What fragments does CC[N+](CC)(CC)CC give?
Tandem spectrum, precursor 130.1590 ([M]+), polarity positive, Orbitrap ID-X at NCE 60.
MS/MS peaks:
+++ [over 30%]: 86.096. ++ [5 to 30%]: 58.065. + [up to 5%]: 44.049	72.081	100.112.
